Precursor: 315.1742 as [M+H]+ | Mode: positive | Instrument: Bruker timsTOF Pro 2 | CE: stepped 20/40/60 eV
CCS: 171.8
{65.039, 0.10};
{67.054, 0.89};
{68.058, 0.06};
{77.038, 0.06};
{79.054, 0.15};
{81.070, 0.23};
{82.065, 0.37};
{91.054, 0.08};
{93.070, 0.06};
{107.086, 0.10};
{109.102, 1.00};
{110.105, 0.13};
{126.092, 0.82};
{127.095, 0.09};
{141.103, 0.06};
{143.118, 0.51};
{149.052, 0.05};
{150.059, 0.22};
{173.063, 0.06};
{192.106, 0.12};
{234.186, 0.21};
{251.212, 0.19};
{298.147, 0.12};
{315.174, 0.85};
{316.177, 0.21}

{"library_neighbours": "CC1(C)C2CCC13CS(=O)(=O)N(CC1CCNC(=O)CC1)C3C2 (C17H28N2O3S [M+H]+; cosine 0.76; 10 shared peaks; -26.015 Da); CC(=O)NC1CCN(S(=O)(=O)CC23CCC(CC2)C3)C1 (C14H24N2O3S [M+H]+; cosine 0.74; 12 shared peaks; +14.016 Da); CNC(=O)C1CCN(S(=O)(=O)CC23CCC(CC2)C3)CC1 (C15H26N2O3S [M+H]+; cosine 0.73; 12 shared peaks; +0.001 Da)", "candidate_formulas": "C23H22O (-0.5 ppm), C15H26N2O3S (+1.6 ppm), C13H28F2N2S2 (+2.3 ppm), C20H23FO2 (-4.1 ppm), C16H19FN6 (+4.5 ppm); 33 CHNOPSFCl formulas within 10 ppm", "formula": "C15H26N2O3S", "fragments": "150.059 C5H12NO2S+; 143.118 C7H15N2O+; 126.092 C7H12NO+; 109.102 C8H13+; 82.065 C5H8N+; 81.070 C6H9+; 79.054 C6H7+; 67.054 C5H7+", "rdbe": "4", "smiles": "NC(=O)CC1CCN(S(=O)(=O)CCC2CC2C2CC2)CC1", "name": "rac-2-(1-{2-[(1R,2R)-[1,1'-bi(cyclopropane)]-2-yl]ethanesulfonyl}piperidin-4-yl)acetamide"}
